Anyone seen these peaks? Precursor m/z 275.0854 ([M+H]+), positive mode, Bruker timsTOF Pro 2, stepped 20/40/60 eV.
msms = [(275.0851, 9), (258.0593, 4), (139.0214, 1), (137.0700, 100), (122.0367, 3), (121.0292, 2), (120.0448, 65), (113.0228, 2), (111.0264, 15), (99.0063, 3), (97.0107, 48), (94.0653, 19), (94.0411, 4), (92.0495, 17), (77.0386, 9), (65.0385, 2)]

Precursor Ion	C14H15N2O2S+
Formula	C14H14N2O2S
Rdbe	9
Smiles	NC(=O)c1ccc(NC(=O)CCc2ccsc2)cc1
